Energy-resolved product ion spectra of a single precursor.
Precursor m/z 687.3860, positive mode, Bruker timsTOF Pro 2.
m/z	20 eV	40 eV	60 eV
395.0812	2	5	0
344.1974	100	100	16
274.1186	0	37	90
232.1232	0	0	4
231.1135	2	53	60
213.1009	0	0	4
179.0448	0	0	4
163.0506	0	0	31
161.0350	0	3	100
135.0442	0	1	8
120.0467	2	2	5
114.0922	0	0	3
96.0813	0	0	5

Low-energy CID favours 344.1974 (C19H26N3O3+), whereas high-energy CID favours 161.0350 (C8H5N2O2+).
{"adduct": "[2M+H]+", "fragments": "344.1974 C19H26N3O3+; 274.1186 C14H16N3O3+; 231.1135 C13H15N2O2+; 163.0506 C8H7N2O2+; 161.0350 C8H5N2O2+", "formula": "C19H25N3O3", "smiles": "CC(C)(C)Cn1c(=O)[nH]c2cccc(C(=O)N3CCC4(COC4)C3)c21", "name": "1-(2,2-dimethylpropyl)-7-{2-oxa-6-azaspiro[3.4]octane-6-carbonyl}-2,3-dihydro-1H-1,3-benzodiazol-2-one"}
